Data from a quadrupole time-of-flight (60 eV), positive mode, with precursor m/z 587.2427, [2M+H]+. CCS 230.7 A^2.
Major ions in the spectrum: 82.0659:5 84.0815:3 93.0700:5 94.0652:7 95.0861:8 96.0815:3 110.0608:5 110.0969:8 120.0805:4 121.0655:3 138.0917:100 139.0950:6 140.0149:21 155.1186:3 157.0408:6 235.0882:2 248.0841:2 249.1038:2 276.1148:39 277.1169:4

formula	C14H16FN3O3
fragments	276.1148 C14H15FN3O2+, 157.0408 C6H6FN2O2+, 138.0917 C8H12NO+, 110.0969 C7H12N+, 95.0861 C7H11+, 94.0652 C6H8N+, 93.0700 C7H9+, 82.0659 C5H8N+
smiles	O=C1CCC(NC(=O)c2cc(F)cnc2O)C2(CCC2)N1
name	5-fluoro-2-hydroxy-N-{6-oxo-5-azaspiro[3.5]nonan-9-yl}pyridine-3-carboxamide
